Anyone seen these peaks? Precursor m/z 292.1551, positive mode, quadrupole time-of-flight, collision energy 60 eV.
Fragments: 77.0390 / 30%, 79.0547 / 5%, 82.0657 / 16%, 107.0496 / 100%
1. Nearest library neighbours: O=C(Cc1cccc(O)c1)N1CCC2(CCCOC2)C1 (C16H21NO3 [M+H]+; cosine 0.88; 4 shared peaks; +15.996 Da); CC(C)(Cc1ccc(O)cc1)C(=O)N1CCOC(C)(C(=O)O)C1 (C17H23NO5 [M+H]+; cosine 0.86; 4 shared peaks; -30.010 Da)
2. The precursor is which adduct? [M+H]+
3. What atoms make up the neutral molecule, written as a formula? C16H21NO4
4. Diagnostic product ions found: 107.0496 = hydroxybenzyl; 77.0390 = phenyl
5. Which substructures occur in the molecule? carboxylic acid; amide; phenol; benzene ring; piperidine
6. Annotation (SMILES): C1CC(CC(=O)O)CCN1C(=O)CCc1ccc(O)cc1
